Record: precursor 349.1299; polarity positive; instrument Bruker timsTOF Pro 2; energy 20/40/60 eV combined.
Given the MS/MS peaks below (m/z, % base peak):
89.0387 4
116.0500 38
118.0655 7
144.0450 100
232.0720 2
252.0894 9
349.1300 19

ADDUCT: [M+H]+
NEUTRAL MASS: 348.1222
PRECURSOR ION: C19H17N4O3+
FRAGMENTS: 252.0894 C15H12N2O2+; 144.0450 C9H6NO+; 116.0500 C8H6N+
FORMULA: C19H16N4O3
GROUPS: amide, benzene ring, indole
SMILES: Cc1nnc(COc2ccc(NC(=O)c3ccc4cc[nH]c4c3)cc2)o1
